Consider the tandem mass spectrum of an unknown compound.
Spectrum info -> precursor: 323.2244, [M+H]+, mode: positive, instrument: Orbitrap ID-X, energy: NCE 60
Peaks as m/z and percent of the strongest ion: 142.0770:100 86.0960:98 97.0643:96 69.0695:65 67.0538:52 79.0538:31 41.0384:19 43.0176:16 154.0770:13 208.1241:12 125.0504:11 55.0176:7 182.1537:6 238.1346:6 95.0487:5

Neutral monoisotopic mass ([M+H]+): 323.2244 - 1.0073 = 322.2171 Da
Against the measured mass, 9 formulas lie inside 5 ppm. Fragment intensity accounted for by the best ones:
C17H27FN4O +0.7 ppm, 100%
C19H31ClN2 -1.4 ppm, 50%
C14H28F2N4O2 -2.8 ppm, 67%
C20H26N4 +4.3 ppm, 74%
C15H32FN2O2P -4.4 ppm, 67%
The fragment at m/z 43.0176 argues against C20H26N4, since only C17H27FN4O gives a fit, namely C2H3O+.
Highest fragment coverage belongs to C17H27FN4O, which deviates by +0.7 ppm and has RDBE 6.
Consistent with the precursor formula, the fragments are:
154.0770 C7H9FN3+, loss of C10H19NO
142.0770 C6H9FN3+, loss of C11H19NO
97.0643 C6H9O+, loss of C11H19FN4
86.0960 C5H12N+, loss of C12H16FN3O
79.0538 C6H7+, loss of C11H21FN4O
69.0695 C5H9+, loss of C12H19FN4O
67.0538 C5H7+, loss of C12H21FN4O
43.0176 C2H3O+, loss of C15H25FN4
41.0384 C3H5+, loss of C14H23FN4O
Suggested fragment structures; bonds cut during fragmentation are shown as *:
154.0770 *CNc1nc(C)nc(C)c1F
142.0770 *Nc1nc(C)nc(C)c1F
97.0643 *CC1(*)CCOCC1
86.0960 *N1CCCCC1
Assigned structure Cc1nc(C)c(F)c(NCC2(N3CCCCC3)CCOCC2)n1; molecular formula C17H27FN4O.
